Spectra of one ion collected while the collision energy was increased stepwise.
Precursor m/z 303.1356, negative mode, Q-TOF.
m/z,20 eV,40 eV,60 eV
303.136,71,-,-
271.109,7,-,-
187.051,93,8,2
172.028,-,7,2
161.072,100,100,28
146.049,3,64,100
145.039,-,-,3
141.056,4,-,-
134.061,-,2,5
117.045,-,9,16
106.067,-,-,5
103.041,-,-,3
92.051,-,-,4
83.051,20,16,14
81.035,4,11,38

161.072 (C9H9N2O-) rules the low-energy spectrum, and 146.049 (C8H6N2O-) rules the high-energy one.
Adduct	[M-H]-
Fragments	187.051 C10H7N2O2-, 161.072 C9H9N2O-, 146.049 C8H6N2O-, 117.045 C7H5N2-, 83.051 C5H7O-, 81.035 C5H5O-
Formula	C16H20N2O4
Name	methyl 5-[(2-methyl-1-oxo-2,3-dihydro-1H-isoindol-4-yl)carbamoyl]pentanoate
Smiles	CN1Cc2c(NC(=O)CCCCC(=O)OC)cccc2C1=O
